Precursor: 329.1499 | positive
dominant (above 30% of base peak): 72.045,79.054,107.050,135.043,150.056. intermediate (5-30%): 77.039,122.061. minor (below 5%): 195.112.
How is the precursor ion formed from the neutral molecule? [M+H]+
Candidate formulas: C18H20N2O4 (+1.0 ppm), C13H23F3N2O2S (-1.9 ppm), C12H29N2O2PS2 (+5.5 ppm), C16H17FN6O (-6.6 ppm); 51 CHNOPSFCl formulas within 10 ppm
Top-ranked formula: C18H20N2O4
Q: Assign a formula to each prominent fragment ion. 195.112 C10H15N2O2+, 150.056 C8H8NO2+, 135.043 C8H7O2+, 122.061 C7H8NO+, 107.050 C7H7O+, 79.054 C6H7+, 77.039 C6H5+, 72.045 C3H6NO+
Which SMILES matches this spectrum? COc1cc(C(=O)N(C)C)ccc1NC(=O)C1CC1c1ccco1
MS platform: Bruker timsTOF Pro 2
CE: 40 eV
CCS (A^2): 189.9
